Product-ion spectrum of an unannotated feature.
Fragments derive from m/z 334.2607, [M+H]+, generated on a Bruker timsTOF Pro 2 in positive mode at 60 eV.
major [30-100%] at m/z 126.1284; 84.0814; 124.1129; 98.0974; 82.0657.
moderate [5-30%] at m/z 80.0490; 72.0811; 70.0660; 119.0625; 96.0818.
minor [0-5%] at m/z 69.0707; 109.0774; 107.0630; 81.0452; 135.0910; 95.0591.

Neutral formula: C18H31N5O. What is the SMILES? CCCN1CCC(NC2CCC(=O)NC2c2cnn(CC)c2)CC1. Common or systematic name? (5R,6S)-6-(1-ethyl-1H-pyrazol-4-yl)-5-[(1-propylpiperidin-4-yl)amino]piperidin-2-one.
